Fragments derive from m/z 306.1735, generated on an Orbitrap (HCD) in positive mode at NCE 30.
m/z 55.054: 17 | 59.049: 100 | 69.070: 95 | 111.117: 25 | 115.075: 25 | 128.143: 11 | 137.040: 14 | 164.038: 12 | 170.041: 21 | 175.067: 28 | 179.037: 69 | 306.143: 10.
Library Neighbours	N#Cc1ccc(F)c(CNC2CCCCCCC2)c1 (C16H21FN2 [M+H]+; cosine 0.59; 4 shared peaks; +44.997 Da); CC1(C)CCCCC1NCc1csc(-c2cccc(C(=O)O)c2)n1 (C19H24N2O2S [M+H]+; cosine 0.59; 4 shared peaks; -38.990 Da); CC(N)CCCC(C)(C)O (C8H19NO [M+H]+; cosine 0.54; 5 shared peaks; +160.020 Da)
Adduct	[M+H]+
Formula	C14H27NO4S
Fragments	179.037 C6H11O4S+, 175.067 C7H13NO2S+, 164.038 C5H10NO3S+, 115.075 C6H11O2+, 111.117 C8H15+, 69.070 C5H9+, 59.049 C3H7O+, 55.054 C4H7+
Rdbe	2
Smiles	CC1CCCC(C)N(S(=O)(=O)CC(C)(C)C(=O)OC)C1
